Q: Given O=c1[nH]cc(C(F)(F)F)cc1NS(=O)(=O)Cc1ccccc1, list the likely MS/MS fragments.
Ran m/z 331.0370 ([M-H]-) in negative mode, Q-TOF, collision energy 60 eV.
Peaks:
63.9630	57	O2S-
88.0067	41	C5N2-
101.0081	129
108.0136	38
129.0024	41
148.0253	999
149.0116	199
155.0051	48	C6HF2N2O-
157.0219	245	C6H3F2N2O-
176.0205	295
177.0281	82	C6H4F3N2O-
